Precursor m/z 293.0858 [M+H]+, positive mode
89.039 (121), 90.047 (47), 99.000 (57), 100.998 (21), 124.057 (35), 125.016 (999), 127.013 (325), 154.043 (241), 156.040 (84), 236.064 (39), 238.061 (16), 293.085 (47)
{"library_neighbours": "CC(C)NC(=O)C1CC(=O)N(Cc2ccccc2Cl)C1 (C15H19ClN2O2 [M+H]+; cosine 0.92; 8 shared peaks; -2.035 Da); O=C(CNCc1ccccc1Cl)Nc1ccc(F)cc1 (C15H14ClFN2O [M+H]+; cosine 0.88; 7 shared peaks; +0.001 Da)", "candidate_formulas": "C15H14ClFN2O (+2.2 ppm), C15H17ClN2S (-5.4 ppm), C10H14F2N4O2S (-6.9 ppm), C8H11ClF2N8 (+7.5 ppm); 45 CHNOPSFCl formulas within 10 ppm", "formula": "C15H14ClFN2O", "smiles": "O=C(CNCc1ccccc1Cl)Nc1cccc(F)c1", "instrument": "Bruker timsTOF Pro 2", "collision_energy": "stepped 20/40/60 eV", "ccs": "170.4"}
